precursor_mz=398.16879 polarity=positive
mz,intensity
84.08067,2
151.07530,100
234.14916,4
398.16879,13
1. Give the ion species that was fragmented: [M+H]+
2. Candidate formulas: C15H28ClN3O7 (-0.2 ppm), C19H22F3N3O3 (+0.5 ppm), C17H19N9O3 (+1.1 ppm), C12H28ClF3N5O2P (-1.5 ppm), C24H28ClNS (-4.0 ppm); 54 CHNOPSFCl formulas within 5 ppm
3. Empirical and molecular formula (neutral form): C19H22F3N3O3
4. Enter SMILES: COc1ccc(CN2CCC(Oc3nccc(C(F)(F)F)n3)CC2)cc1OC
5. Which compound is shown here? 2-({1-[(3,4-dimethoxyphenyl)methyl]piperidin-4-yl}oxy)-4-(trifluoromethyl)pyrimidine
6. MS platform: Orbitrap ID-X
7. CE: NCE 15%
